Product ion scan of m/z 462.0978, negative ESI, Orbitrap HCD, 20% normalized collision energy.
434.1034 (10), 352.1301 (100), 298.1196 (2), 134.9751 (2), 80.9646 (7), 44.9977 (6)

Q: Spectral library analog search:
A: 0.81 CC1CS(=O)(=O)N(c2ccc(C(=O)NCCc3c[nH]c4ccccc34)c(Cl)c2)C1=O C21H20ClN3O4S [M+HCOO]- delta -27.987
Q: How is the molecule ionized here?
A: [M+HCOO]-
Q: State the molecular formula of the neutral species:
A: C19H19N3O6S
Q: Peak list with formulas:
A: 352.1301 C19H18N3O4-
Q: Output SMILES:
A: O=C(c1cccc(N2C(=O)CCS2(=O)=O)c1)N1CCN(C(=O)c2ccco2)CC1
